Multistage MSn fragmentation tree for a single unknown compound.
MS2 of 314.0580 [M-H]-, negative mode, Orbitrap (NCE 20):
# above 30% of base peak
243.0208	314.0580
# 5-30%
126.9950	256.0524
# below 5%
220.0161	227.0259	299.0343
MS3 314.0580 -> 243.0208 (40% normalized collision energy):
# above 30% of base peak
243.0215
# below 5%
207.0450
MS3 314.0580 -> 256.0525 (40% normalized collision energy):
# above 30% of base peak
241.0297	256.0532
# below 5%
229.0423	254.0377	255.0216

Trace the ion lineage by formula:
C17H13ClNO3- -(C3H5NO)-> C14H8ClO2-
C17H13ClNO3- -(C2H2O2)-> C15H11ClNO-
{"formula": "C17H14ClNO3", "smiles": "CN1CC(O)=C(c2ccccc2Oc2ccc(Cl)cc2)C1=O"}
